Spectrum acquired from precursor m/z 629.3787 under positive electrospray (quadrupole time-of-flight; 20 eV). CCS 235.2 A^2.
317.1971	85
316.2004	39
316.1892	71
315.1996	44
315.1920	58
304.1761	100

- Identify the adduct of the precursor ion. [2M+H]+
- Write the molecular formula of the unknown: C16H22N6O
